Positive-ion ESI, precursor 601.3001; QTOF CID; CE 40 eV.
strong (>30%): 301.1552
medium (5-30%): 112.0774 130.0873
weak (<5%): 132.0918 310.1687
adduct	[2M+H]+
formula	C17H20N2O3
groups	carboxylic acid, amide, benzene ring, indole, piperidine
smiles	Cc1cccc2c(CC(=O)N3CCCC(C(=O)O)C3)c[nH]c12
